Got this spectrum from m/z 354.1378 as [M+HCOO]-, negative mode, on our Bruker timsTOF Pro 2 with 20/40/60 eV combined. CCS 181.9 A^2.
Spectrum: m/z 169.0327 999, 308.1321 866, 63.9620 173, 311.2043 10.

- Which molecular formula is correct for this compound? C16H23NO3S
- Assign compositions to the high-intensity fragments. 308.1321 C16H22NO3S-; 169.0327 C8H9O2S-; 63.9620 O2S-
- What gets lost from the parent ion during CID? CH2O2 (formic acid from the adduct) to 308.1321
- Molecule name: N-cyclopentyl-3-(2,4-dimethylbenzenesulfonyl)propanamide
- Deduced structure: Cc1ccc(S(=O)(=O)CCC(=O)NC2CCCC2)c(C)c1
